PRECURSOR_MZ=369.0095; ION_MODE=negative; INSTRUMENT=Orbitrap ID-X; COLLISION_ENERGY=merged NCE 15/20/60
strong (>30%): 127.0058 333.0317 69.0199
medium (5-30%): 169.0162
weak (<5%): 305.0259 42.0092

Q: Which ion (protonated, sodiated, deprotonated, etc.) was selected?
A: [M+Cl]-
Q: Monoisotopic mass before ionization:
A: 334.0404
Q: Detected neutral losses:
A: ClH (hydrogen chloride) to 333.0317
Q: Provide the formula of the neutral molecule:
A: C13H11ClN6OS
Q: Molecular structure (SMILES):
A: O=C(CC(c1ccsc1)n1cnnn1)Nc1ccc(Cl)cn1
